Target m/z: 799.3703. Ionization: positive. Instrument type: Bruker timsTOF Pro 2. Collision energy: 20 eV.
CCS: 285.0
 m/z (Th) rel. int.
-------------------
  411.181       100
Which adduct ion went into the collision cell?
[2M+Na]+
Molecular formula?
C23H24N4O2
